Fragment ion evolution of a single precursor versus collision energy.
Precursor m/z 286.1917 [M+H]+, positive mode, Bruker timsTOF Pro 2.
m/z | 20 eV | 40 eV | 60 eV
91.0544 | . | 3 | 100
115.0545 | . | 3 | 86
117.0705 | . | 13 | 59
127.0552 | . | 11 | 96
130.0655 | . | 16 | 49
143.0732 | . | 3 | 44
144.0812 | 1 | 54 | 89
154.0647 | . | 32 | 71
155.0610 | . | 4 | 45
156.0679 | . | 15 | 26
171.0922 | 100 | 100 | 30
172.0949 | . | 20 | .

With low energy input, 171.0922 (C11H11N2+) is the prominent product ion; with high energy input, 91.0544 (C7H7+) is.
What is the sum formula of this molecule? C17H23N3O. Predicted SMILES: Cc1ccc(-c2n[nH]cc2CNC2CCC(O)CC2)cc1.
